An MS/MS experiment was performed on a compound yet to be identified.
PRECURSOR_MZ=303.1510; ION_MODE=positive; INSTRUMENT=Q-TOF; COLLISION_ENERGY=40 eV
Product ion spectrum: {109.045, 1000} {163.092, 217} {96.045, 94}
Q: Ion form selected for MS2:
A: [M+H]+
Q: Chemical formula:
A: C17H19FN2O2
Q: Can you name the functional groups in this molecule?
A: amide, benzene ring, aryl fluoride
Q: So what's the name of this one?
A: 1-(2-fluorophenyl)-N-[(3-methyl-1,2-oxazol-5-yl)methyl]cyclopentane-1-carboxamide
Q: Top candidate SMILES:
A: c1ccc(F)c(C2(C(=O)NCc3cc(C)no3)CCCC2)c1
